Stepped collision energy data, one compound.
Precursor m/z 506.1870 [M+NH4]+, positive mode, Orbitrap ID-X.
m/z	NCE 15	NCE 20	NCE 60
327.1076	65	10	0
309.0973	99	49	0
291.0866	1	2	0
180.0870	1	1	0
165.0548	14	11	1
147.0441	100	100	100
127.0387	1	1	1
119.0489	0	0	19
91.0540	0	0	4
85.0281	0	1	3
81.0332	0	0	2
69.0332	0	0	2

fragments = 327.1076 C15H19O8+; 309.0973 C15H17O7+; 165.0548 C9H9O3+; 147.0441 C9H7O2+; 119.0489 C8H7O+
formula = C21H28O13
smiles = O=C(C=Cc1ccc(O)cc1)OCC1OC(OC2(CO)OC(CO)C(O)C2O)C(O)C(O)C1O
